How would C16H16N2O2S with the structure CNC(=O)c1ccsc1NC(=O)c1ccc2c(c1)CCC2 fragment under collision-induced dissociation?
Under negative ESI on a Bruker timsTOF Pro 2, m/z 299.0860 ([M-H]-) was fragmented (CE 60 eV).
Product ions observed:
strong (>30%): 121.040 96.998 [C4H3NS-]
medium (5-30%): 265.044 [C15H9N2OS-] 154.020 [C6H6N2OS-] 123.986 [C5H2NOS-] 117.071 [C9H9-] 106.017 95.990 [C4H2NS-] 89.013
weak (<5%): 181.076 127.010 [C5H5NOS-] 121.995 [C5H2N2S-] 119.026 93.045 81.975 74.007
Collision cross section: 173.3
